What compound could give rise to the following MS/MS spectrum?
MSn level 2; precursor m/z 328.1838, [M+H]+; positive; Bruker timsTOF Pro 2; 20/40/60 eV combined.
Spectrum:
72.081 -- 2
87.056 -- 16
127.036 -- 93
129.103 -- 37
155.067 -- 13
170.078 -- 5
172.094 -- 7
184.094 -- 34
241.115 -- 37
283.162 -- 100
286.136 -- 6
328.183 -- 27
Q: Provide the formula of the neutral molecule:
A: C16H23F2N3O2
Q: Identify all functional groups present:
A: amide, tertiary amine, benzene ring, aryl fluoride
Q: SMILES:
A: c1ccc(F)c(CC(C)NC(=O)CN(CC(N)=O)C(C)C)c1F
